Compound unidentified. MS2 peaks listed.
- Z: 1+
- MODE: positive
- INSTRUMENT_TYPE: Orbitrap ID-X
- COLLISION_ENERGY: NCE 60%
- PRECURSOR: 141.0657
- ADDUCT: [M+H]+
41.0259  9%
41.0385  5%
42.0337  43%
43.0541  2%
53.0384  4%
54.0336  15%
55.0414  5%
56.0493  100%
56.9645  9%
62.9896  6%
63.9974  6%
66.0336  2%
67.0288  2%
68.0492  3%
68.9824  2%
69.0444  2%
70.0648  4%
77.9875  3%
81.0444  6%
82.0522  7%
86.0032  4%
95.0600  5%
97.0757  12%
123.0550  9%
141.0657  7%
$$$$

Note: [M+H]+ assumed; M = 141.0657 - 1.0073 = 140.0584 Da.
Within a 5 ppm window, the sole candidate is C6H8N2O2 (error -1.1 ppm, RDBE 4).
Candidate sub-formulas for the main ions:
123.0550 C6H7N2O+, loss of water (H2O)
97.0757 C5H9N2+, loss of carbon dioxide (CO2)
95.0600 C5H7N2+, loss of formic acid (or H2O + CO) (CH2O2)
82.0522 C4H6N2+, loss of C2H3O2
81.0444 C4H5N2+, loss of C2H4O2
Explained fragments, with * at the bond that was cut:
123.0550 *C(=O)c1cnn(C)c1C
97.0757 *c1cnn(C)c1C
95.0600 *c1cnn(C)c1C
The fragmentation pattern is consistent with Cc1c(C(=O)O)cnn1C, formula C6H8N2O2.
